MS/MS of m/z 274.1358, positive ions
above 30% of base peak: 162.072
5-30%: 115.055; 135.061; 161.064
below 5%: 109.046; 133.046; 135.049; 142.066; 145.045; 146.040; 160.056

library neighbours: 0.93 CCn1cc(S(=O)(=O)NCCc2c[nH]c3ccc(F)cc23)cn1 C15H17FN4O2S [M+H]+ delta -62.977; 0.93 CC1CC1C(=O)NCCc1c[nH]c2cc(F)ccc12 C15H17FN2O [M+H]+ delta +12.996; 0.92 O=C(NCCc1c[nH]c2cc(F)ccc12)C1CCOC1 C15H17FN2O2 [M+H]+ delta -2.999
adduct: [M+H]+
candidate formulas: C15H16FN3O (+2.9 ppm), C9H18F3N3O3 (-5.5 ppm), C10H16F5N3 (+7.6 ppm); 16 CHNOPSFCl formulas within 10 ppm
formula: C15H16FN3O
groups: amide, nitrile, benzene ring, indole, aryl fluoride
smiles: CC(C)(C#N)C(=O)NCCc1c[nH]c2cc(F)ccc12
name: 2-cyano-N-[2-(6-fluoro-1H-indol-3-yl)ethyl]-2,2-dimethylacetamide
instrument: Bruker timsTOF Pro 2
collision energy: stepped 20/40/60 eV
ccs: 160.0
